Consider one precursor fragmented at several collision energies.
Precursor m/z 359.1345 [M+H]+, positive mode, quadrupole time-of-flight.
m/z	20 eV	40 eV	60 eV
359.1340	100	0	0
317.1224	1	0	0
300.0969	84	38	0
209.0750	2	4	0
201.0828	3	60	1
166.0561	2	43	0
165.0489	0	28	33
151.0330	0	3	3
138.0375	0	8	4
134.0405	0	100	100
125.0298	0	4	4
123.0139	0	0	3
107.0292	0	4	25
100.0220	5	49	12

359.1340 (C18H20FN4OS+) dominates at low energy and 134.0405 (C8H5FN+) at high energy.
Formula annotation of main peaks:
300.0969 C16H15FN3S+; 201.0828 C12H10FN2+; 166.0561 C8H10N2S+; 134.0405 C8H5FN+; 107.0292 C7H4F+; 100.0220 C4H6NS+
Predicted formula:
C18H19FN4OS
Any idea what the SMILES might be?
CC(=O)NC1(c2nc(C)cs2)CCN(Cc2cc(C#N)ccc2F)C1
